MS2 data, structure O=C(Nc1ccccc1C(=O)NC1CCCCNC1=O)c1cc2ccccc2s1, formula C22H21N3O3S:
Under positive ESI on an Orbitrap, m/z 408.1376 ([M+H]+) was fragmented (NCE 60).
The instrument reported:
Strong [>30%]: 84.081 [C5H10N+], 146.024 [C8H4NO2+], 161.006 [C9H5OS+]
Medium [5-30%]: 129.102 [C6H13N2O+]
Weak [<5%]: 56.049 [C3H6N+], 90.034 [C6H4N+], 280.044 [C16H10NO2S+]
